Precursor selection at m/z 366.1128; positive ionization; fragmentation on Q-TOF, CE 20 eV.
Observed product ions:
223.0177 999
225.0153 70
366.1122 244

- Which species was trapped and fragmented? [M+H]+
- Molecular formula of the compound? C16H19N3O5S
- Key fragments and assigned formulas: 223.0177 C9H7N2O3S+
- Groups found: ester; amide; methoxy; piperidine; thiophene; pyrimidine
- Tentative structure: COC(=O)C1CCN(C(=O)c2cc3c(=O)n(C)c(=O)n(C)c3s2)CC1
